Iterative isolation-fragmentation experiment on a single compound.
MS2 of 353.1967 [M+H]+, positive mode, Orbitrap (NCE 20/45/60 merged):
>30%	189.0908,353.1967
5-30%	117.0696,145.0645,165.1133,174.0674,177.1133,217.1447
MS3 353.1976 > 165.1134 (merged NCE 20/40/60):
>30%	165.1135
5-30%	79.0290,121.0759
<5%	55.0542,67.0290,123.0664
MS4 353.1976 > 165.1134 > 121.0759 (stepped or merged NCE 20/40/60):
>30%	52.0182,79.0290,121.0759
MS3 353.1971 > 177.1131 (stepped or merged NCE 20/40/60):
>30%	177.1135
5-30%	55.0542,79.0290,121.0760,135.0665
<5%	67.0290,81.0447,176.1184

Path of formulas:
C20H25N4O2+ -(C12H12O2)-> C8H13N4+ -(CH4N2)-> C7H9N2+
C20H25N4O2+ -(C11H12O2)-> C9H13N4+
Write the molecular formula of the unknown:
C20H24N4O2
What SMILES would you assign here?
c1nc(N2CCCC2)cc(N2CCCC2c2ccc3c(c2)OCCO3)n1
